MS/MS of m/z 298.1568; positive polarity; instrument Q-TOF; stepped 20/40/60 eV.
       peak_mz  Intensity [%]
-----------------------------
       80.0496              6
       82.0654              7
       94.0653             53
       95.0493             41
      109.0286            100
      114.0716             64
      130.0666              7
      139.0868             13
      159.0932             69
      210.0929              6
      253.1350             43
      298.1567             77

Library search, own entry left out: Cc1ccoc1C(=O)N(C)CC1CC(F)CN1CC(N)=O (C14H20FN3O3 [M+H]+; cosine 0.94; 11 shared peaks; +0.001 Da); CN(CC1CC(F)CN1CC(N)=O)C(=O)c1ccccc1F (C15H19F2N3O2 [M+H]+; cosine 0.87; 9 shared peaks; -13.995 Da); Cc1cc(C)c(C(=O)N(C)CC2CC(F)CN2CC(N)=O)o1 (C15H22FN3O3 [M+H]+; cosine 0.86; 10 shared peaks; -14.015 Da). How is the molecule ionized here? [M+H]+. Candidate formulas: C11H21F2N3O4 (-1.6 ppm), C14H20FN3O3 (+2.2 ppm), C12H25FNO4P (-3.4 ppm), C14H20F5N (-7.0 ppm), C9H18F3N7O (-10.0 ppm); 22 CHNOPSFCl formulas within 10 ppm. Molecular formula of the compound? C14H20FN3O3. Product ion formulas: 159.0932 C7H12FN2O+, 114.0716 C6H9FN+, 109.0286 C6H5O2+. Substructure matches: amide, tertiary amine, pyrrolidine, furan. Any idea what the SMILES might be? Cc1ccc(C(=O)N(C)CC2CC(F)CN2CC(N)=O)o1. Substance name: N-{[(2S,4S)-1-(carbamoylmethyl)-4-fluoropyrrolidin-2-yl]methyl}-N,5-dimethylfuran-2-carboxamide.
